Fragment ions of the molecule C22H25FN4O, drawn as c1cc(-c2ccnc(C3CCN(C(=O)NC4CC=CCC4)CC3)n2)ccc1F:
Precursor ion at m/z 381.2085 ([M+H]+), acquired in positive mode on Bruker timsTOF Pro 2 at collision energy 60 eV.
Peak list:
(256.1247,0.098) = C15H15FN3+,(241.1143,1.000) = C15H14FN2+,(239.0984,0.169) = C15H12FN2+,(226.0906,0.772) = C14H11FN2+,(225.0831,0.726) = C14H10FN2+,(215.0982,0.178) = C13H12FN2+,(213.0825,0.768) = C13H10FN2+,(212.0752,0.735) = C13H9FN2+,(211.0669,0.068) = C13H8FN2+,(201.0828,0.150) = C12H10FN2+,(175.0671,0.087) = C10H8FN2+,(121.0453,0.195)
CCS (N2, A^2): 195.9
